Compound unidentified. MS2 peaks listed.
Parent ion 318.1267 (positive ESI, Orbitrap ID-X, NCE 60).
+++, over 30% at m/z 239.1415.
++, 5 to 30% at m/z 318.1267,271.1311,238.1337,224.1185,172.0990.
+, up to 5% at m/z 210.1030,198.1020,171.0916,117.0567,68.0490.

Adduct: [M+H]+
Precursor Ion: C16H20N3O2S+
Formula: C16H19N3O2S
Rdbe: 9
Smiles: CCc1cc(Nc2ccc(S(C)(=O)=O)cc2)nc(C2CC2)n1
